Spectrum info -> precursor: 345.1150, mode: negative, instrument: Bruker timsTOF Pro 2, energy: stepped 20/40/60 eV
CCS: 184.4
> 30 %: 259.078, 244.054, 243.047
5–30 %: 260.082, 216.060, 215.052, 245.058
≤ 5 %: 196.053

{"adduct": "[M-H]-", "formula": "C19H19FO5", "smiles": "COc1cc(-c2cc3c(cc2OC(C)(C)C(=O)O)OCC3)ccc1F"}
